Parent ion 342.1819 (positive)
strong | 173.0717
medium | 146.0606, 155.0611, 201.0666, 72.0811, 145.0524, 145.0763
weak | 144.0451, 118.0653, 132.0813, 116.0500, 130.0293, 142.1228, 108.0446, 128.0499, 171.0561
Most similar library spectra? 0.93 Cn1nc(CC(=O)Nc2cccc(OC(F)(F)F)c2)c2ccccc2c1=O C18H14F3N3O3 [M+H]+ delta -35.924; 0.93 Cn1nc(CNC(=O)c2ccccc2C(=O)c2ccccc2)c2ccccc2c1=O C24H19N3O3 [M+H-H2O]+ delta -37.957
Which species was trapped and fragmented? [M+H]+
Formula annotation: C19H23N3O3
Structure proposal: Cn1nc(CC(=O)N(CC2CCOC2)C2CC2)c2ccccc2c1=O
Instrument: Bruker timsTOF Pro 2
CE: 40 eV
Collision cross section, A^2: 182.4
